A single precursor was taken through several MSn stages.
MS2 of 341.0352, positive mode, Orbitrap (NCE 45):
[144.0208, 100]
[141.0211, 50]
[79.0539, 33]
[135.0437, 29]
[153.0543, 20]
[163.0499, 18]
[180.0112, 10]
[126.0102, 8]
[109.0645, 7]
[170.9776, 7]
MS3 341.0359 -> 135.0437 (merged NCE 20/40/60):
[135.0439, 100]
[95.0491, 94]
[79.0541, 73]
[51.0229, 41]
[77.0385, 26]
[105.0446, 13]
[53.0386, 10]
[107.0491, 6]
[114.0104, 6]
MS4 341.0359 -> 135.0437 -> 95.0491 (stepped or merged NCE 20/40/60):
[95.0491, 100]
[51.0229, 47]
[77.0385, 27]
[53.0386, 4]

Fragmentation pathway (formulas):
C14H14ClN2O4S+ -(C6H7ClN2O2S)-> C8H7O2+ -(C2O)-> C6H7O+
Precursor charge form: [M+H]+. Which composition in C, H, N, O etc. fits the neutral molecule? C14H13ClN2O4S. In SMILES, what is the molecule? Cc1cc(S(=O)(=O)NCc2cc(Cl)ccn2)ccc1C(=O)O.
